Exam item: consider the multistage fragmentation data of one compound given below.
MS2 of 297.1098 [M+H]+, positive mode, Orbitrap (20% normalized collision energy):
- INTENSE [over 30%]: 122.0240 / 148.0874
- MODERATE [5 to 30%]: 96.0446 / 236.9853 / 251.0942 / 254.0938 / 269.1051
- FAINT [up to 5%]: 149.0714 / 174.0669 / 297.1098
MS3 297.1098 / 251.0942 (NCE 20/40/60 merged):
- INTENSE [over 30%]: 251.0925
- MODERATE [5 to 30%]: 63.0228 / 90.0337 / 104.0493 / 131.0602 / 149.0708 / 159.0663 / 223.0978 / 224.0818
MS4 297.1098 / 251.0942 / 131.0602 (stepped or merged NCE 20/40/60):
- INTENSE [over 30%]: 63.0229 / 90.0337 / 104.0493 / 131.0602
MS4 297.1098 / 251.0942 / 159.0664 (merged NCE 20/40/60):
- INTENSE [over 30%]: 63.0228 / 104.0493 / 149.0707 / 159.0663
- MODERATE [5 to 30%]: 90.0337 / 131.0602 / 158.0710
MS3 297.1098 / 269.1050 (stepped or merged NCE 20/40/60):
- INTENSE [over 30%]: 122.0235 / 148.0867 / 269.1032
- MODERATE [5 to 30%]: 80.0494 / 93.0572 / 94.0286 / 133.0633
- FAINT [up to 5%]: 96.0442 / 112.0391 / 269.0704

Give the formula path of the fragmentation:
C14H13N6O2+, minus H2N2O gives C14H11N4O+, minus C6H4O gives C8H7N4+
C14H13N6O2+, minus N2 gives C14H13N4O2+
{"formula": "C14H12N6O2", "smiles": "Cc1nnnn1-c1cccc(NC(=O)c2ccc(=O)[nH]c2)c1"}
